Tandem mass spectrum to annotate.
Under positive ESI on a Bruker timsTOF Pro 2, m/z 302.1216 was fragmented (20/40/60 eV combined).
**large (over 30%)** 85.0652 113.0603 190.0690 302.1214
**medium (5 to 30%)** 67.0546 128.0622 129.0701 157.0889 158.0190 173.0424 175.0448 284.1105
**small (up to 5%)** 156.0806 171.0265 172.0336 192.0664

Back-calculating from [M+H]+, 302.1216 - 1.0073 yields a neutral mass of 301.1143 Da.
Even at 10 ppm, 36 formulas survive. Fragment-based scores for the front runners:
C8H21FN5O2PS +1.9 ppm, 98%
C17H19NO2S +2.2 ppm, 99%
C9H15N7O5 +2.8 ppm, 90%
C7H17F2N7O2S +3.6 ppm, 96%
Record: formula C17H19NO2S; mass accuracy +2.2 ppm; RDBE 9; chosen by fragment support.
Taking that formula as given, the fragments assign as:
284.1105 C17H18NOS+, loss of water (H2O)
190.0690 C11H12NS+, loss of C6H8O2
175.0448 C10H9NS+, loss of C7H11O2
173.0424 C11H9S+, loss of C6H11NO2
113.0603 C6H9O2+, loss of C11H11NS
85.0652 C5H9O+, loss of C12H11NOS
67.0546 C5H7+, loss of C12H13NO2S
Our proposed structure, Cc1ccsc1-c1cccc(NC(=O)C2CCOCC2)c1, matches the formula C17H19NO2S.
